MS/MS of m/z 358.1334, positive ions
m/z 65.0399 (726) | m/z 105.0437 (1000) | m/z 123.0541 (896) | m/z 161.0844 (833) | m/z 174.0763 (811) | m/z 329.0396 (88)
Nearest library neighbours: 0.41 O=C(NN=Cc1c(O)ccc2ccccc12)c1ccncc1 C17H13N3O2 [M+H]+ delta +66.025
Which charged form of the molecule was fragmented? [M+Na]+
Possible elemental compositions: C9H23F2N5O4S (+0.9 ppm), C17H19F2N3O2 (-1.1 ppm), C11H24ClF2N3O4 (+5.5 ppm); 46 CHNOPSFCl formulas within 10 ppm
Formula: C17H19F2N3O2
Interpreted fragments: 174.0763 C8H11N2NaO+; 123.0541 C6H7N2O+; 105.0437 C6H5N2+
Predicted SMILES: CC(C)n1cc(C(=O)N2CCOC(c3ccc(F)c(F)c3)C2)cn1
Instrument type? Bruker timsTOF Pro 2
Which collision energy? 60 eV
Collision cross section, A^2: 191.8
